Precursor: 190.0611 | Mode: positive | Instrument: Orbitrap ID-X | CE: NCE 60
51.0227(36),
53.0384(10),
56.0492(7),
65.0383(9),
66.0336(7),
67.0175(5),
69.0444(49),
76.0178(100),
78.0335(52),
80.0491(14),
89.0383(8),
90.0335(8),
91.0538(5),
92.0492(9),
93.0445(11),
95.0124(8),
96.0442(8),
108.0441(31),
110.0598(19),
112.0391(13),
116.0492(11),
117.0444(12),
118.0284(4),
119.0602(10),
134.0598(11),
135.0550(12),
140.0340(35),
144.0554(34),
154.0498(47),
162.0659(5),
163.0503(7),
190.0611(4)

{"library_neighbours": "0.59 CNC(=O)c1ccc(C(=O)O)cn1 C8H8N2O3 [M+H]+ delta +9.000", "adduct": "[M+H]+", "candidate_formulas": "C9H7N3O2 (0.0 ppm), C6H11ClF3N (+3.2 ppm), C4H10F3N3S (-4.9 ppm)", "formula": "C9H7N3O2"}
